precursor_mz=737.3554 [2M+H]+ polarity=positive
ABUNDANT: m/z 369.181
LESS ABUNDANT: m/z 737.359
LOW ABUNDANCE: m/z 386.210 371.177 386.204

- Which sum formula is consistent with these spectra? C21H24N2O4
- Exercise: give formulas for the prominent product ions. 369.181 C21H25N2O4+
- What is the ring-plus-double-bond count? 11
- Instrument: Bruker timsTOF Pro 2
- Which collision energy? 20 eV
- Collision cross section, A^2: 269.1
